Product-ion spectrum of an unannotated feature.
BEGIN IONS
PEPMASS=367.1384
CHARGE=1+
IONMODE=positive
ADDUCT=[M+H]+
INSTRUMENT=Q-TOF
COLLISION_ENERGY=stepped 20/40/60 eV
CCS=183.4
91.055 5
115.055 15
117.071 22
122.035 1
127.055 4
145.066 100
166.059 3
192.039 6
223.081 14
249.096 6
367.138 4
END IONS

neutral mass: 366.1304
formula: C17H17F3N4O2
rdbe: 10
groups: urea, benzene ring, furan, pyrazole, trifluoromethyl
smiles: C(n1cc(NC(=O)N(C)C(C)c2cc3ccccc3o2)cn1)C(F)(F)F
